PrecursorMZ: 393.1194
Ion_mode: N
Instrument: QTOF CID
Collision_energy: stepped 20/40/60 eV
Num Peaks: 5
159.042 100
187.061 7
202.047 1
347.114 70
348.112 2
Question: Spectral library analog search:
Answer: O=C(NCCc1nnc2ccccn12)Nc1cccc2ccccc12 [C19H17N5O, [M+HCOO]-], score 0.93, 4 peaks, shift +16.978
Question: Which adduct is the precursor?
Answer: [M+HCOO]-
Question: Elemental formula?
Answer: C17H15F3N4O
Question: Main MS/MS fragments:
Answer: 347.114 C17H14F3N4O-; 187.061 C9H7N4O-; 159.042 C8H6F3-
Question: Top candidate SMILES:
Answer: O=C(Cc1cccc(C(F)(F)F)c1)NCCc1nnc2ccccn12
